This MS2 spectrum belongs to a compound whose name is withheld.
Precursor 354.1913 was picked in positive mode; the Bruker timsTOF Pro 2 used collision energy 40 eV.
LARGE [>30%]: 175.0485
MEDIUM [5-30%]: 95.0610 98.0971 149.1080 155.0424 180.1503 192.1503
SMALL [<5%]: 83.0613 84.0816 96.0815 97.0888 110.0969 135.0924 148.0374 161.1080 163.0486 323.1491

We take [M+H]+, so the intact neutral weighs 354.1913 - 1.0073 = 353.1840 Da.
For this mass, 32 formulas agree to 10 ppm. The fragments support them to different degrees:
C14H23F4N5O +0.4 ppm, 86%
C12H28FN7S2 +2.4 ppm, 83%
C17H22F3N5 +3.7 ppm, 97%
C14H26F3N5S -5.9 ppm, 86%
Going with C17H22F3N5 here - most fragments fit it, +3.7 ppm off, RDBE 8.
Product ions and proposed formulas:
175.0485 C7H6F3N2+, loss of C10H17N3
155.0424 C7H5F2N2+, loss of C10H18FN3
149.1080 C9H13N2+, loss of C8H10F3N3
98.0971 C6H12N+, loss of C11H11F3N4
95.0610 C5H7N2+, loss of C12H16F3N3
The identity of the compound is CN1CCCC(CNc2ccnc(C(F)(F)F)c2)C1c1ccnn1C, formula C17H22F3N5.
